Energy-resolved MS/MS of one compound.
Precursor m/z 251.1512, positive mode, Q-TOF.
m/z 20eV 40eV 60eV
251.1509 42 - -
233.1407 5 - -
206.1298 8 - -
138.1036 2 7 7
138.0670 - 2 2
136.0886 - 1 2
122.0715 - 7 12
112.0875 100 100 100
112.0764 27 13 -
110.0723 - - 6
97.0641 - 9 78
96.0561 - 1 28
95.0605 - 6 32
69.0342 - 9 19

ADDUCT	[M+H]+
FRAGMENTS	122.0715 C6H8N3+; 112.0875 C5H10N3+; 112.0764 C6H10NO+; 97.0641 C6H9O+; 96.0561 C4H6N3+; 95.0605 C5H7N2+; 69.0342 C4H5O+
FORMULA	C12H18N4O2
SMILES	Cc1cc(NC(=O)C2CC(C)CC(=O)N2)nn1C
